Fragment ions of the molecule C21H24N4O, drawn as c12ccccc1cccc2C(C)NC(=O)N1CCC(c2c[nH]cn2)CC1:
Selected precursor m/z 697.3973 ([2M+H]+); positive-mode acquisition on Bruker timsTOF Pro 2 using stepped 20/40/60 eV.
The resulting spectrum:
**above 30% of base peak** 155.084 [C12H11+], 178.098 [C9H12N3O+], 195.124 [C9H15N4O+], 349.204 [C21H25N4O+]
**5-30%** 155.095
CCS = 260.2
